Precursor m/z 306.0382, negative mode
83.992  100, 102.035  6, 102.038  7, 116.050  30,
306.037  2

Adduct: [M-H]-
Formula: C13H13N3O2S2
Precursor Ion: C13H12N3O2S2-
Fragments: 102.035 C7H4N-; 83.992 C3H2NS-
Smiles: CC(C)(NS(=O)(=O)c1ccccc1C#N)c1nccs1
Name: 2-cyano-N-[2-(1,3-thiazol-2-yl)propan-2-yl]benzene-1-sulfonamide
Instrument: Bruker timsTOF Pro 2
Collision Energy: 40 eV
Ccs: 164.8
